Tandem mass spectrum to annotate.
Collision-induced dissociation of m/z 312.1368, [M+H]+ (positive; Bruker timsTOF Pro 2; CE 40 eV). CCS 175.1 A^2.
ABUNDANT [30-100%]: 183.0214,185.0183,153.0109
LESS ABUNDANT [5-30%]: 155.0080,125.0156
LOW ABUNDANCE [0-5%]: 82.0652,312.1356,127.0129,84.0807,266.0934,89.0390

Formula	C16H22ClNO3
Name	methyl 4-chloro-3-[(4-ethoxypiperidin-1-yl)methyl]benzoate
Smiles	CCOC1CCN(Cc2cc(C(=O)OC)ccc2Cl)CC1
